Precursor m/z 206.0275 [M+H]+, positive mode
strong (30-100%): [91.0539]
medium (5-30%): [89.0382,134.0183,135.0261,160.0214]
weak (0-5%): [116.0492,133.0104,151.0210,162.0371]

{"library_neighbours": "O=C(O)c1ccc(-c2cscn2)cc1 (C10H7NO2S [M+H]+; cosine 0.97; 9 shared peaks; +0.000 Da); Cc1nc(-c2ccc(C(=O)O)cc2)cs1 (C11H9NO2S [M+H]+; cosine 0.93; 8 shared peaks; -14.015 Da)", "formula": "C10H7NO2S", "fragments": "160.0214 C9H6NS+; 89.0382 C7H5+", "smiles": "O=C(O)c1cccc(-c2cscn2)c1", "name": "3-(1,3-thiazol-4-yl)benzoic acid", "instrument": "Orbitrap ID-X", "collision_energy": "60% (normalized)"}
